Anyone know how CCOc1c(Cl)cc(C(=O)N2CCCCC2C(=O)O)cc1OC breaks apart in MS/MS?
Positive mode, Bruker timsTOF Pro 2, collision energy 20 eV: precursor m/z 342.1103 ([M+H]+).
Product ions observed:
185.001 20 C8H6ClO3+
213.032 100 C10H10ClO3+
342.111 2 C16H21ClNO5+
